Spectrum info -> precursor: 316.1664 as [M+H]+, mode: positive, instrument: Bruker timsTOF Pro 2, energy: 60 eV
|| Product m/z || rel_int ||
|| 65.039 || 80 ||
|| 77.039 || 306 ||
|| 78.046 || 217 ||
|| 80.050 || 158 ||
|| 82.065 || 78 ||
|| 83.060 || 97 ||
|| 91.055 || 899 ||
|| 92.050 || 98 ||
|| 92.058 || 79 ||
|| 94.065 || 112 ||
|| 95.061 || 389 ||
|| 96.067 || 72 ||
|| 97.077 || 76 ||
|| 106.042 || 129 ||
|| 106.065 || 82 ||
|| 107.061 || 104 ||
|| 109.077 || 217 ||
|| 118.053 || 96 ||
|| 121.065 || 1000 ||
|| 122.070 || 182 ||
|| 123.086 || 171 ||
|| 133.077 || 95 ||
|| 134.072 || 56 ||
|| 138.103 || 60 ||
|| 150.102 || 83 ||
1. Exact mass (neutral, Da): 315.1583
2. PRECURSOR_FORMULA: C17H22N3O3+
3. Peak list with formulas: 121.065 C8H9O+, 95.061 C5H7N2+, 91.055 C7H7+
4. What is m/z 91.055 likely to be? C7H7+
5. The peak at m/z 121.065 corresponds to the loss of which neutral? C9H13N3O2
6. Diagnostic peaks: 91.055 = benzyl/tropylium; 77.039 = phenyl
7. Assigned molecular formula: C17H21N3O3
8. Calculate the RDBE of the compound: 9
9. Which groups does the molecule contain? amide; methoxy; benzene ring; pyrazole
10. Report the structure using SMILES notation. COc1cccc(CC(=O)NC2CCOC2c2cnn(C)c2)c1
